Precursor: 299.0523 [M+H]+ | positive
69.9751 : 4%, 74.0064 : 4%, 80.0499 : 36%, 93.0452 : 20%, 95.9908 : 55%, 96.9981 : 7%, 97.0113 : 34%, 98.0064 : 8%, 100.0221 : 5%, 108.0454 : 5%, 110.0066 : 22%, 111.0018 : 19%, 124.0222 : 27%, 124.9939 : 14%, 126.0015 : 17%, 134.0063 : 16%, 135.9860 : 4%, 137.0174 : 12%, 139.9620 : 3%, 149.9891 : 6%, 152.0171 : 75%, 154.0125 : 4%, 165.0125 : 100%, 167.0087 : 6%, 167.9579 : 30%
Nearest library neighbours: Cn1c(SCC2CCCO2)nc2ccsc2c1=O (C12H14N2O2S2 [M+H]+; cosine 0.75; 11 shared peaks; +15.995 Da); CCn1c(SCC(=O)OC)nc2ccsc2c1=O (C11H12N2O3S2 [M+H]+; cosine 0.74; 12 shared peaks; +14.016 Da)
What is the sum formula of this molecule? C12H14N2O3S2
Peak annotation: 167.9579 C6H2NOS2+; 165.0125 C7H5N2OS+; 149.9891 C6H2N2OS+; 137.0174 C6H5N2S+; 135.9860 C6H2NOS+
Which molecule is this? ethyl 2-({3-methyl-4-oxo-3H,4H-thieno[3,2-d]pyrimidin-2-yl}sulfanyl)propanoate
Which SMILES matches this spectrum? CCOC(=O)C(C)Sc1nc2ccsc2c(=O)n1C
Which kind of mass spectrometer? Bruker timsTOF Pro 2
Collision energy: 60 eV
Collision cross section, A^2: 162.6
